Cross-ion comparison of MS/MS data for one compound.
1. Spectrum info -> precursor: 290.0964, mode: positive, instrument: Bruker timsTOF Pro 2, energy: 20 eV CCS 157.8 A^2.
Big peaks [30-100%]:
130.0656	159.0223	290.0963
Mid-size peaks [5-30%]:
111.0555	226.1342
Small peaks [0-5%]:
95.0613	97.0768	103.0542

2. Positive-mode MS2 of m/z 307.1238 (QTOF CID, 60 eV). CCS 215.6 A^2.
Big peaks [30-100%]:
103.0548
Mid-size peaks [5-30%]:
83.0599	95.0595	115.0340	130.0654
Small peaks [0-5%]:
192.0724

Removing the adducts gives 306.1157 from 290.0964 as [M+H-NH3]+; 306.1165 from 307.1238 as [M+H]+.
Formula: C14H18N4O2S
Fragments: from the [M+H-NH3]+ precursor, 159.0223 C5H7N2O2S+; 130.0656 C9H8N+; 103.0542 C8H7+
Smiles: Cc1cnn(C)c1S(=O)(=O)NC1Cc2ccccc2C1N
